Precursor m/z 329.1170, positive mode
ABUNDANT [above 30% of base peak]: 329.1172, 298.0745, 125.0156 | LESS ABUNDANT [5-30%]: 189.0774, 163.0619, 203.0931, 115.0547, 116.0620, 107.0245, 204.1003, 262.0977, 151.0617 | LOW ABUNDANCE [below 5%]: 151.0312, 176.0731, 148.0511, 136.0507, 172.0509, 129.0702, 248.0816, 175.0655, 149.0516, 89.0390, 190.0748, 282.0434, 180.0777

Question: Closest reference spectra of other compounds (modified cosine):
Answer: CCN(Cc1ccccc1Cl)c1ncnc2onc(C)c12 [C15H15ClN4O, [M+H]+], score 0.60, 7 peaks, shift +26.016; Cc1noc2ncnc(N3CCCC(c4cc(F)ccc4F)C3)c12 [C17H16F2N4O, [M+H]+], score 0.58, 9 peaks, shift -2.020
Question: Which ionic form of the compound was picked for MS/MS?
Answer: [M+H]+
Question: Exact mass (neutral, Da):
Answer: 328.1091
Question: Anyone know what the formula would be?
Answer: C17H17ClN4O
Question: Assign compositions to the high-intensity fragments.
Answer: 298.0745 C16H13ClN3O+; 204.1003 C10H12N4O+; 203.0931 C10H11N4O+; 189.0774 C9H9N4O+; 163.0619 C7H7N4O+; 125.0156 C7H6Cl+; 116.0620 C9H8+; 115.0547 C9H7+
Question: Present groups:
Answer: benzene ring; pyrrolidine; pyrimidine; aryl chloride
Question: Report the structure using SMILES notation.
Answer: Cc1noc2ncnc(N3CCCC3Cc3ccccc3Cl)c12
Question: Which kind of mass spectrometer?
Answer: Bruker timsTOF Pro 2
Question: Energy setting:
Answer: stepped 20/40/60 eV
Question: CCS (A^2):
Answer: 168.9
